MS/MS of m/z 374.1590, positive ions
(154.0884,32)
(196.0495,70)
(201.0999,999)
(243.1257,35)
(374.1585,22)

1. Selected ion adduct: [M+Na]+
2. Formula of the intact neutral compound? C19H21N5O2
3. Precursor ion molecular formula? C19H21N5NaO2+
4. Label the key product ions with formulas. 243.1257 C13H15N4O+, 201.0999 C10H14N2NaO+, 196.0495 C11H6N3O+
5. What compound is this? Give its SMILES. CNC(=O)c1ccc(CN(C)Cc2c(O)nnn2-c2ccccc2)cc1
6. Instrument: Bruker timsTOF Pro 2
7. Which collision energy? 20/40/60 eV combined
8. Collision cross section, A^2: 256.4
